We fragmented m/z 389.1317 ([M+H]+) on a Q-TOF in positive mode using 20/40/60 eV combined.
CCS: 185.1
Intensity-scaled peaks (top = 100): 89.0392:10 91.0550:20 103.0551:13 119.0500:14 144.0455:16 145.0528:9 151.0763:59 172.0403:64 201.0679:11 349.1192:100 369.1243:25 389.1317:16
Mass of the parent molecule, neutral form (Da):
388.1235
Molecular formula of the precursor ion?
C20H19F2N2O4+
Which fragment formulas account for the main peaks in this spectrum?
369.1243 C20H18FN2O4+, 349.1192 C20H17N2O4+
Ion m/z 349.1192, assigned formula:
C20H17N2O4+
Characteristic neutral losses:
FH (hydrogen fluoride) to 369.1243
Q: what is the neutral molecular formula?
C20H18F2N2O4
Total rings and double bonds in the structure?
12
Groups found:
amide, methoxy, benzene ring, pyridine
Propose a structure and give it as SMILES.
COc1ccc(CCNC(=O)c2c[nH]c(=O)c3ccccc23)cc1OC(F)F
